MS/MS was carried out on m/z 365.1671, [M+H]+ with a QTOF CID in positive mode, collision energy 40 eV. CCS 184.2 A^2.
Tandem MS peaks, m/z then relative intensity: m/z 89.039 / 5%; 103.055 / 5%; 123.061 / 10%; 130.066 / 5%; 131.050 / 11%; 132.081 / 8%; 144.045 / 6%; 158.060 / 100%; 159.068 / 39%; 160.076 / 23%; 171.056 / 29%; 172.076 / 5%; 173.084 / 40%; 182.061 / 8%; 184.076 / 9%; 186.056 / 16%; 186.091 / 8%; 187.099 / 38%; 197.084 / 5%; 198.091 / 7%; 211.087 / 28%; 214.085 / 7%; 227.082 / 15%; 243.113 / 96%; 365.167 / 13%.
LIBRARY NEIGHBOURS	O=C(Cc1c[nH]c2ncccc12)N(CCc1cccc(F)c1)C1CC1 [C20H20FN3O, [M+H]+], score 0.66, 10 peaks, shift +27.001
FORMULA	C22H21FN2O2
FRAGMENTS	243.113 C14H15N2O2+; 159.068 C10H9NO+; 158.060 C10H8NO+
GROUPS	amide; benzene ring; pyridine; aryl fluoride
SMILES	N(C(=O)c1cc2ccccc2c(=O)n1C)(C1CC1)C(C)c1ccccc1F
NAME	N-cyclopropyl-N-[1-(2-fluorophenyl)ethyl]-2-methyl-1-oxo-1,2-dihydroisoquinoline-3-carboxamide
